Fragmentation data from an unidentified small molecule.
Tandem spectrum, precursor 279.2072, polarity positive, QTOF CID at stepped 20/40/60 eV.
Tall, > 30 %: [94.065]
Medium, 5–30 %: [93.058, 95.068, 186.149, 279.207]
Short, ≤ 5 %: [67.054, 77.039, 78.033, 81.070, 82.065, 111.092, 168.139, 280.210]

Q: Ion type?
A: [M+H]+
Q: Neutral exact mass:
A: 278.1994
Q: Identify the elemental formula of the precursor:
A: C16H27N2O2+
Q: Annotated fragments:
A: 186.149 C10H20NO2+; 94.065 C6H8N+; 93.058 C6H7N+; 77.039 C6H5+
Q: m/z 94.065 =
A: C6H8N+
Q: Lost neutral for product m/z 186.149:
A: C6H7N
Q: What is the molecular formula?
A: C16H26N2O2
Q: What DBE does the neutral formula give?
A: 5
Q: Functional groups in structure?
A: amide, alcohol, long alkyl chain
Q: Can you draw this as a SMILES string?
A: O=C(NCCc1ccc[nH]1)C(O)C1CCCCCCC1
